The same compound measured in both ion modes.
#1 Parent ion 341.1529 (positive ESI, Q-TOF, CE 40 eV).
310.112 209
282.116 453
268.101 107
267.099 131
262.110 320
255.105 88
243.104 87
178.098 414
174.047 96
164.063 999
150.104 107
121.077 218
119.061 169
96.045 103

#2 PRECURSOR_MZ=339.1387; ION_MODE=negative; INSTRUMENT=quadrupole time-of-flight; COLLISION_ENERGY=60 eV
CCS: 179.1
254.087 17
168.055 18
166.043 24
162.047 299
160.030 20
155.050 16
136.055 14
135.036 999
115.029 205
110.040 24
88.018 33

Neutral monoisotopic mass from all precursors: 340.1456 from 341.1529 as [M+H]+, 340.1460 from 339.1387 as [M-H]-.
{"formula": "C17H17FN6O", "fragments": "from the [M+H]+ precursor, 310.112 C16H13FN5O+; 282.116 C15H13FN5+; 268.101 C14H11FN5+; 178.098 C9H12N3O+; 164.063 C8H7FN3+", "smiles": "N1(C)C(=O)CC(Nc2ncnc3cccc(F)c23)C1c1ccnn1C"}
